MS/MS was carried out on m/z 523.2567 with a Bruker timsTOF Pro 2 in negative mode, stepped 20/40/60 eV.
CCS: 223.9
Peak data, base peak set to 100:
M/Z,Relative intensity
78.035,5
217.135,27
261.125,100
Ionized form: [2M-H]-
Proposed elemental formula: C14H18N2O3
Structural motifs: carboxylic acid; amide; pyridine; piperidine
Name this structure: 3-[1-(pyridine-4-carbonyl)piperidin-2-yl]propanoic acid
2D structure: O=C(O)CCC1CCCCN1C(=O)c1ccncc1
